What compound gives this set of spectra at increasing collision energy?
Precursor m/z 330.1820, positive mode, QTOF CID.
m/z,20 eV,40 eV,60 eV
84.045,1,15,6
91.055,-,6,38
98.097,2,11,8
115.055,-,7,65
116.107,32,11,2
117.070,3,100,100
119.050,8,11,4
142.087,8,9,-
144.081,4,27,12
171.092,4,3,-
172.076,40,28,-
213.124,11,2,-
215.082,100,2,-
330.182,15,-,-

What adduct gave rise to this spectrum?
[M+H]+
Main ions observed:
215.082 C12H11N2O2+, 172.076 C11H10NO+, 144.081 C10H10N+, 116.107 C6H14NO+, 98.097 C6H12N+, 91.055 C7H7+, 84.045 C4H6NO+
Neutral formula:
C18H23N3O3
Propose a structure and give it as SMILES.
Cc1ccc(-c2nc(CNC(=O)N3CC(C)OC(C)C3)co2)cc1
Assigned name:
2,6-dimethyl-N-{[2-(4-methylphenyl)-1,3-oxazol-4-yl]methyl}morpholine-4-carboxamide
